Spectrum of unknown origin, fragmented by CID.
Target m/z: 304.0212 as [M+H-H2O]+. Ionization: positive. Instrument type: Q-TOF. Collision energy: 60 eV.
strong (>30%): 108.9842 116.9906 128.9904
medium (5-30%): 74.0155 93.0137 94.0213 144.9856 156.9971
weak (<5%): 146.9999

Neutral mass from [M+H-H2O]+: 304.0212 + 17.0033 = 321.0245 Da.
Formula: C12H13ClFNO4S, +2.2 ppm, RDBE 6 (one of 84 candidates at 10 ppm).
So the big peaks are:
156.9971 C6H5O3S+, loss of C6H7ClFN
128.9904 C6H3ClF+, loss of C6H9NO3S
108.9842 C6H2Cl+, loss of C6H10FNO3S
94.0213 C6H3F+, loss of C6H9ClNO3S
74.0155 C6H2+, loss of C6H10ClFNO3S
Fragment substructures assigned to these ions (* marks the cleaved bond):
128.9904 *c1ccc(F)cc1Cl
108.9842 *c1ccc(*)c(Cl)c1
94.0213 *c1ccc(F)cc1*
Output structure O=C(O)C1CCC(NS(=O)(=O)c2ccc(F)cc2Cl)C1, formula C12H13ClFNO4S.
